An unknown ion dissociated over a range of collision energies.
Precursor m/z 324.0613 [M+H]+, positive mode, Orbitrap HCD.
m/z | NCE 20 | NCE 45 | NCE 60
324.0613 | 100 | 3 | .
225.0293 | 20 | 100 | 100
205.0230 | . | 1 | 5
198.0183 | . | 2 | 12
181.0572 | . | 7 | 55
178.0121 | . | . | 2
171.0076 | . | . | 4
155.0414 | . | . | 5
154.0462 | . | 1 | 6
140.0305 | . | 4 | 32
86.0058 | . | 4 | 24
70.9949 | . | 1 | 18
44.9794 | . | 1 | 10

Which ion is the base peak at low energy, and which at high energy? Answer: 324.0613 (C14H12F2N3O2S+) and 225.0293 (C10H7F2N2S+), respectively.
1. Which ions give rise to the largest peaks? 225.0293 C10H7F2N2S+; 86.0058 C3H4NS+
2. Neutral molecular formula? C14H11F2N3O2S
3. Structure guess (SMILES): O=C1CCC(=O)N1Cc1csc(Nc2c(F)cccc2F)n1
